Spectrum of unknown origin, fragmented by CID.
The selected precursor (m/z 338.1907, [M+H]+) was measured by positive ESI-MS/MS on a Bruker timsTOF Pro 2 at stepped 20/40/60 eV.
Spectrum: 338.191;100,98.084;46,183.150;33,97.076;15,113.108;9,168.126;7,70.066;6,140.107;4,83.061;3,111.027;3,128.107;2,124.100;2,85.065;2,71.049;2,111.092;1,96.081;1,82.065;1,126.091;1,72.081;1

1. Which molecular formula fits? C17H27N3O2S
2. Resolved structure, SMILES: O=C(CN1CCN(CC2CCCO2)CC1)NCCc1ccsc1
3. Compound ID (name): 2-{4-[(oxolan-2-yl)methyl]piperazin-1-yl}-N-[2-(thiophen-3-yl)ethyl]acetamide
